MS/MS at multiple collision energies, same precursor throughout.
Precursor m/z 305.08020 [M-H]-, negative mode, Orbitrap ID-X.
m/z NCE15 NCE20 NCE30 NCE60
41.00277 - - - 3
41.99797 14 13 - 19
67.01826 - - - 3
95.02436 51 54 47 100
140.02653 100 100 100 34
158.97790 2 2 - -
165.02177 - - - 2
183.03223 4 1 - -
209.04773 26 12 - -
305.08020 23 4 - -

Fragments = 41.99797 CNO-
Formula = C14H15ClN4O2
Smiles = Cc1c(Cl)cccc1NC(=O)NCCn1ncccc1=O
